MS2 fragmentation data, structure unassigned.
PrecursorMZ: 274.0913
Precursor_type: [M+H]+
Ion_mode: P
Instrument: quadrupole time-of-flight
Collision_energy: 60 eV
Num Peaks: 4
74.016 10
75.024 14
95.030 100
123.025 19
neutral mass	273.0835
precursor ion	C12H17FNO3S+
formula	C12H16FNO3S
rdbe	5
groups	amide, benzene ring, aryl fluoride
smiles	CC(C)(CNC(=O)c1cccc(F)c1)S(C)(=O)=O
